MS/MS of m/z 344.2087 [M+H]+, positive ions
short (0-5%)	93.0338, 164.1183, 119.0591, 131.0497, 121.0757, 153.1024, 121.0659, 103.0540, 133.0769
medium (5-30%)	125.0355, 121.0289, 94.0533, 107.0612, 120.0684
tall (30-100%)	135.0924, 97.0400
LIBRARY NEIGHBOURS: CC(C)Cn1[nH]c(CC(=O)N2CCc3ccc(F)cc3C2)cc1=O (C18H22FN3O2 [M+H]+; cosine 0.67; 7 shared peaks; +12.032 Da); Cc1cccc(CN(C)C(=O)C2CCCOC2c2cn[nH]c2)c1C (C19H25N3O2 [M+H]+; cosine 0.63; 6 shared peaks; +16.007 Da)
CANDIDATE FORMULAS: C18H25N5O2 (+1.7 ppm), C15H29ClF3N3 (+3.5 ppm), C13H26ClN9 (+4.2 ppm), C15H29N5O2S (-8.1 ppm); 29 CHNOPSFCl formulas within 10 ppm
FORMULA: C18H25N5O2
GROUPS: amide, piperidine, pyrazole, pyrimidine
SMILES: c1c(CC(=O)N2CCCC(c3ncccn3)C2)[nH]n(CC(C)C)c1=O
INSTRUMENT: Bruker timsTOF Pro 2
COLLISION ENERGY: 60 eV
CCS: 185.3
